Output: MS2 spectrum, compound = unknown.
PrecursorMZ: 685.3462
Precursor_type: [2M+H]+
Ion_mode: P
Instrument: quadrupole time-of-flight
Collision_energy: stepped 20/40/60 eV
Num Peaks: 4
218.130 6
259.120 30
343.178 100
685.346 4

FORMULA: C18H22N4O3
SMILES: CC(C)(C)c1nc(-c2ccc(NC(=O)C3CCC(=O)NC3)cc2)no1
